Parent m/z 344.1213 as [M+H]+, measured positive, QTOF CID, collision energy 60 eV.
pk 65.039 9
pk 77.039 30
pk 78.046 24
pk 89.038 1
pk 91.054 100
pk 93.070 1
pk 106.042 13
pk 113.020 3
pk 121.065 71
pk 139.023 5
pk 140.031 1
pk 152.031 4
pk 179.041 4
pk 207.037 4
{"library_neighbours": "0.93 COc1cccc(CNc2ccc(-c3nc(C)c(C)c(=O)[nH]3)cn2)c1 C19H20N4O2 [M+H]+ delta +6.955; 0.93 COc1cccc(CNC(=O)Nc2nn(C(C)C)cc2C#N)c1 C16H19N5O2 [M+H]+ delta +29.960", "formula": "C18H15F2N3O2", "diagnostic_ions": "91.054 = benzyl/tropylium, 77.039 = phenyl", "rdbe": "12", "groups": "amide; methoxy; benzene ring; pyrazole; aryl fluoride", "name": "1-(2,6-difluorophenyl)-N-[(3-methoxyphenyl)methyl]-1H-pyrazole-3-carboxamide", "smiles": "COc1cccc(CNC(=O)c2ccn(-c3c(F)cccc3F)n2)c1"}
